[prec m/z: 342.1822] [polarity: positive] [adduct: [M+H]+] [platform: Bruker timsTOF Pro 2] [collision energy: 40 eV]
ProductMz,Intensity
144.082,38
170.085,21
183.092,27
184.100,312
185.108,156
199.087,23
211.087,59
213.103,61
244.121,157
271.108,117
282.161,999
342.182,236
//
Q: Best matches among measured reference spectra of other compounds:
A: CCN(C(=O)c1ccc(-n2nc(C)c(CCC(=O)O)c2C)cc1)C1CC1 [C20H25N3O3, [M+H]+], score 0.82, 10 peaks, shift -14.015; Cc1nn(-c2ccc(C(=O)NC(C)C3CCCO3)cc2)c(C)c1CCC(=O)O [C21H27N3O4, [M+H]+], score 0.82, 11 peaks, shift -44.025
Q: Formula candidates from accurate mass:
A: C19H23N3O3 (+2.9 ppm), C15H27F3NO2P (+5.2 ppm), C16H27N3O3S (-7.0 ppm); 41 CHNOPSFCl formulas within 10 ppm
Q: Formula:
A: C19H23N3O3
Q: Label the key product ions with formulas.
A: 282.161 C17H20N3O+, 244.121 C14H16N2O2+, 184.100 C12H12N2+
Q: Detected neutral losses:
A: C2H4O2 (acetic acid) to 282.161
Q: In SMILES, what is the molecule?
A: Cc1nn(-c2ccc(C(=O)NC3CC3C)cc2)c(C)c1CCC(=O)O
Q: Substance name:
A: 3-(3,5-dimethyl-1-{4-[(2-methylcyclopropyl)carbamoyl]phenyl}-1H-pyrazol-4-yl)propanoic acid
